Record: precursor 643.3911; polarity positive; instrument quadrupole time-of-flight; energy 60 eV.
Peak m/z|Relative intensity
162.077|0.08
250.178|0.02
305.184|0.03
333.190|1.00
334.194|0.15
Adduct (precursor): [2M+Na]+. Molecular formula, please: C15H26N4O3. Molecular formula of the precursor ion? C30H52N8NaO6+. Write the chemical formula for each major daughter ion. 333.190 C15H26N4NaO3+. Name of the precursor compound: N-(1-ethoxy-3-methylbutan-2-yl)-1-(oxan-4-yl)-1H-1,2,3-triazole-4-carboxamide. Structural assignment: CC(C)C(COCC)NC(=O)c1cn(C2CCOCC2)nn1.
